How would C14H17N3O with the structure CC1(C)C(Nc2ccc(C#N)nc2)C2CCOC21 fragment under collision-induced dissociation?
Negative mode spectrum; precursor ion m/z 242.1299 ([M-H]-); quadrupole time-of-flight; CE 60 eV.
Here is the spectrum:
{{91.0300, 217};{103.0304, 999};{116.0252, 517};{118.0416, 404};{118.0452, 184};{142.0400, 120};{143.0615, 73};{156.0565, 202}}
CCS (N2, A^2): 158.2
